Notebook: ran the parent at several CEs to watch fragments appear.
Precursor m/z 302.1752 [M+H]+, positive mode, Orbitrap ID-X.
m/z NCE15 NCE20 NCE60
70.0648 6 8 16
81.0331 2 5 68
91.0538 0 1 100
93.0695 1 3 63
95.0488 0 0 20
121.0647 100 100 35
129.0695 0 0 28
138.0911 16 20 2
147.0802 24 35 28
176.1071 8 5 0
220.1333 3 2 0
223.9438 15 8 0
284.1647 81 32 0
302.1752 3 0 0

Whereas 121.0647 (C8H9O+) is the most intense fragment under gentle conditions, 91.0538 (C7H7+) prevails under harsh ones.
Fragments: 284.1647 C18H22NO2+; 147.0802 C10H11O+; 138.0911 C8H12NO+; 129.0695 C10H9+; 121.0647 C8H9O+; 95.0488 C6H7O+; 93.0695 C7H9+; 91.0538 C7H7+
Formula: C18H23NO3
Smiles: CC(O)(CNC(=O)CCCc1ccccc1)Cc1ccco1
